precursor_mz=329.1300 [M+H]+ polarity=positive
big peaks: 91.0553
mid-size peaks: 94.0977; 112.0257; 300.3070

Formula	C18H17FN2O3
Smiles	CC(O)CNC(=O)c1cccc(OCc2ccc(F)cc2C#N)c1
Instrument	Bruker timsTOF Pro 2
Collision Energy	60 eV
Ccs	252.9
